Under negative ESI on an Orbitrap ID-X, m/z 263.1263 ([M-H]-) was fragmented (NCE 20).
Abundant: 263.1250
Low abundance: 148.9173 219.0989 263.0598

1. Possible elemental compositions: C11H16N6O2 (+0.4 ppm), C13H19F3O2 (-0.5 ppm), C11H24N2OS2 (+2.2 ppm), C16H18F2O (+3.8 ppm), C16H21FS (-4.6 ppm); 6 CHNOPSFCl formulas within 5 ppm
2. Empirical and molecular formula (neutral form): C11H16N6O2
